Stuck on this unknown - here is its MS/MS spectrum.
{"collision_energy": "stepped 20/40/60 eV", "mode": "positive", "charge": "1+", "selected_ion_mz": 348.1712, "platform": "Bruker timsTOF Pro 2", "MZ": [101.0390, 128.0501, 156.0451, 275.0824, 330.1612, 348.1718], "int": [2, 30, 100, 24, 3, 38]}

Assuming [M+H]+, subtracting the adduct gives 348.1712 - 1.0073 = 347.1639 Da for the neutral.
Of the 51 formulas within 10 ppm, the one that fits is C21H21N3O2 (+1.6 ppm, RDBE 13).
Reading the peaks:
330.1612 C21H20N3O+, loss of water (H2O)
275.0824 C17H11N2O2+, loss of diethylamine (C4H11N)
156.0451 C10H6NO+, loss of C11H16N2O
128.0501 C9H6N+, loss of C12H16N2O2
Our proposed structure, CCN(CC)C(=O)c1ccc(NC(=O)c2cccc3cccnc23)cc1, matches the formula C21H21N3O2.
